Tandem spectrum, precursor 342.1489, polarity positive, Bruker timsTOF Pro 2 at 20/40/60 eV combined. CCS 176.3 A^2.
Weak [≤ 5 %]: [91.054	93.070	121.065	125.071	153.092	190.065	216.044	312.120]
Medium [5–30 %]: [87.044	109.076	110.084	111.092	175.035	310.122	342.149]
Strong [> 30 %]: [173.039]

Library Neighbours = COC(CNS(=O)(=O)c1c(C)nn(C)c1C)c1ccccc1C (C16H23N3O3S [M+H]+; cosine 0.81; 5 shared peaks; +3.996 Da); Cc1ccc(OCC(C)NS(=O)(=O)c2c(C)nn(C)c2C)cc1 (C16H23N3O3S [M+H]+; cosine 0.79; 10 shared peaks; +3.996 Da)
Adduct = [M+H]+
Formula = C15H23N3O4S
Precursor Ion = C15H24N3O4S+
Fragments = 310.122 C14H20N3O3S+, 153.092 C9H13O2+, 111.092 C6H11N2+, 110.084 C6H10N2+, 109.076 C6H9N2+, 93.070 C7H9+, 87.044 C4H7O2+
Smiles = COC(=O)C1C2CCC(C2)C1NS(=O)(=O)c1c(C)nn(C)c1C
